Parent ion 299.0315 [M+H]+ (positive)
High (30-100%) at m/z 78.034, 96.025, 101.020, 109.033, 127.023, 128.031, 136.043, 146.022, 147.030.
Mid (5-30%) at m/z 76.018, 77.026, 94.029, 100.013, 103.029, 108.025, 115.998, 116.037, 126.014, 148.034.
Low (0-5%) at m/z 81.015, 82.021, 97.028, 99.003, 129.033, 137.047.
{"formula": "C9H9F3N2O4S", "fragments": "146.022 C6H3F3N+, 128.031 C6H4F2N+, 78.034 C5H4N+", "groups": "carboxylic acid; sulfonamide; pyridine; trifluoromethyl", "smiles": "O=C(O)CCNS(=O)(=O)c1cccnc1C(F)(F)F", "instrument": "Bruker timsTOF Pro 2", "collision_energy": "60 eV", "ccs": "151.8"}
